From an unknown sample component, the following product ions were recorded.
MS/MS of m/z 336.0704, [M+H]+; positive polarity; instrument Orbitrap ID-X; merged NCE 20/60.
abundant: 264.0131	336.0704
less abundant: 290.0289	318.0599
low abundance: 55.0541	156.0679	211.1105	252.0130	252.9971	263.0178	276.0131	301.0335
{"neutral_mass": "335.0633", "precursor_ion": "C15H19BrN3O+", "fragments": "318.0599 C15H17BrN3+; 290.0289 C13H13BrN3+; 264.0131 C11H11BrN3+", "neutral_losses": "H2O (water) to 318.0599", "formula": "C15H18BrN3O", "rdbe": "8", "groups": "alcohol, aniline nitrogen, pyridine, piperidine, aryl bromide", "smiles": "Cc1nc2nc(N3CCC(O)CC3)ccc2c(C)c1Br"}
